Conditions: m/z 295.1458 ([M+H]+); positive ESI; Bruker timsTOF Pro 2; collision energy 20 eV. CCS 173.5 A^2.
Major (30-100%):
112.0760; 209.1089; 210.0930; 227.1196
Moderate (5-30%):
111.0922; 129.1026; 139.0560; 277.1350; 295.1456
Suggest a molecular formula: C15H19FN2O3. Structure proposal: COc1ccc(CC(=O)NCCNC(=O)C2CC2)cc1F.
